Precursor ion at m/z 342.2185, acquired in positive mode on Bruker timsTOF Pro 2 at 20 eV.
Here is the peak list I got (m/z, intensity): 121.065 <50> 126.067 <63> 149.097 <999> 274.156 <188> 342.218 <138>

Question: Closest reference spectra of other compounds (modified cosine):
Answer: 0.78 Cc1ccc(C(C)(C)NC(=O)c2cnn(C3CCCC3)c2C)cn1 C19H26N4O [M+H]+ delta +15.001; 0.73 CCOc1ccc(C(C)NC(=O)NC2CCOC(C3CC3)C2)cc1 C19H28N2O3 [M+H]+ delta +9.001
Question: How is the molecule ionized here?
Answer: [M+H]+
Question: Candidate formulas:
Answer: C20H27N3O2 (+2.6 ppm), C19H32ClNO2 (-2.7 ppm), C12H31N5O4S (+4.5 ppm), C15H25F2N7 (-8.0 ppm); 29 CHNOPSFCl formulas within 10 ppm
Question: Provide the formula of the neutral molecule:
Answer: C20H27N3O2
Question: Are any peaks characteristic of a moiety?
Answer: 121.065 = methoxybenzyl
Question: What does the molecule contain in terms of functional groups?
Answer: amide; methoxy; benzene ring; pyrazole
Question: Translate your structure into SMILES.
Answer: COc1ccc(CC(C)N(C)C(=O)c2ccnn2C2CCCC2)cc1
